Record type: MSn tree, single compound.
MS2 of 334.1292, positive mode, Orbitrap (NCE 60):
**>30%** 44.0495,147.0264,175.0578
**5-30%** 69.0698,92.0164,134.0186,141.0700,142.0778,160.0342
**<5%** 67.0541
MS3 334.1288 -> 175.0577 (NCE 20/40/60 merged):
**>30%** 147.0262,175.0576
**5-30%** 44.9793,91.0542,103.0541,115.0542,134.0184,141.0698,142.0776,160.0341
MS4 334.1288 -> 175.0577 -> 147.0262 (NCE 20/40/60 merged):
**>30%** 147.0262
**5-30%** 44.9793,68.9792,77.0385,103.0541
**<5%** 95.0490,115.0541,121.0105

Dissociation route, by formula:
C18H24NOS2+ -(C7H13NOS)-> C11H11S+ -(C2H4)-> C9H7S+
{"adduct": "[M+H]+", "formula": "C18H23NOS2", "smiles": "CC(Cc1csc2ccccc12)NC(=O)CSC1CCCC1"}
